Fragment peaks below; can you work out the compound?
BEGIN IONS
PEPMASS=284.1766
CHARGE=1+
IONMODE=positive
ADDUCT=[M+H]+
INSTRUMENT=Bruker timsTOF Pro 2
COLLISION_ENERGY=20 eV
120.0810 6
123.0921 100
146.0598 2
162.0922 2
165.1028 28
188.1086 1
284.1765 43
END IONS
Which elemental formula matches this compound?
C17H21N3O
Structure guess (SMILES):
Cc1n[nH]c(C)c1C(C)CC(=O)N1CCc2ccccc21
